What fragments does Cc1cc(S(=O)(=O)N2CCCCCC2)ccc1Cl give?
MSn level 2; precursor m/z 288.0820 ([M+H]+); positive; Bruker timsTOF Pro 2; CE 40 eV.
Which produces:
strong (>30%): 125.0158 70.0653 98.0967
medium (5-30%): 84.0807 89.0386 188.9777 153.0219
weak (<5%): 98.9995 81.0699
Ion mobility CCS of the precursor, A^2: 160.8
